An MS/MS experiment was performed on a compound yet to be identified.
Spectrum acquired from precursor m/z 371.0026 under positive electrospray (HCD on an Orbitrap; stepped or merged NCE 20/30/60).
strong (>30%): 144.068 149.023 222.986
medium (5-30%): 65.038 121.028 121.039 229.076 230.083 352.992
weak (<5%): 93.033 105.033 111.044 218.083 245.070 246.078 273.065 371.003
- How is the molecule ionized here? [M+H]+
- Elemental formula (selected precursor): C17H12BrN2O3+
- Annotate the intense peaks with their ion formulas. 352.992 C17H10BrN2O2+, 222.986 C9H8BrN2+, 149.023 C8H5O3+, 144.068 C9H8N2+, 121.028 C7H5O2+
- Interpret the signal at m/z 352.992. C17H10BrN2O2+
- Molecular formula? C17H11BrN2O3
- Rings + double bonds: 13
- Which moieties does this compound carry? carboxylic acid, amide, benzene ring, pyridine, aryl bromide
- Output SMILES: O=C(O)c1ccccc1C(=O)Nc1ccc(Br)c2cccnc12
